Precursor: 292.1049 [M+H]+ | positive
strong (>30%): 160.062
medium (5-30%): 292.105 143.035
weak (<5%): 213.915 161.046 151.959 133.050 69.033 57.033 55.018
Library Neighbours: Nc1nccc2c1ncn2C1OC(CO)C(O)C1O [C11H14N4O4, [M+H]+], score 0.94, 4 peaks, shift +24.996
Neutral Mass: 291.0968
Candidate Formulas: C12H19ClFN3S (+1.4 ppm), C9H20ClF2N3OS (-2.6 ppm), C12H13N5O4 (+3.0 ppm), C10H18FN5S2 (-3.9 ppm); 17 CHNOPSFCl formulas within 5 ppm
Formula: C12H13N5O4
Fragments: 161.046 C7H5N4O+, 160.062 C7H6N5+, 143.035 C7H3N4+
Rdbe: 9
Class: Nucleosides, nucleotides, and analogues > Pyrrolopyrimidine nucleosides and nucleotides
Np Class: Carbohydrates > Nucleosides > Purine nucleos(t)ides
Smiles: N#Cc1cn(C2OC(CO)C(O)C2O)c2ncnc(N)c12
Name: Toyocamycin
Instrument: Orbitrap ID-X
Collision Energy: stepped or merged NCE 15/20/60
